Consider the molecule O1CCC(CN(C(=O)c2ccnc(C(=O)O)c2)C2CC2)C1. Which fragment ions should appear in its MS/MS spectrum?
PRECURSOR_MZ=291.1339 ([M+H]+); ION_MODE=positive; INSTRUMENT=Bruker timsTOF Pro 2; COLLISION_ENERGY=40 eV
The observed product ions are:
106.0292 : 100% = C6H4NO+; 118.0657 : 98% = C8H8N+; 78.0343 : 78% = C5H4N+; 91.0549 : 58% = C7H7+; 117.0578 : 44% = C8H7N+; 108.0450 : 43% = C6H6NO+; 146.0605 : 43% = C9H8NO+; 229.0980 : 36% = C13H13N2O2+; 147.0659 : 32%; 83.0496 : 30% = C5H7O+; 120.0450 : 23% = C7H6NO+; 144.0810 : 23%; 116.0501 : 22% = C8H6N+; 98.0604 : 20% = C5H8NO+; 134.0606 : 18% = C8H8NO+; 133.0401 : 18% = C7H5N2O+; 204.1027 : 17%; 168.1024 : 17% = C9H14NO2+; 142.0657 : 16%; 162.0915 : 16%
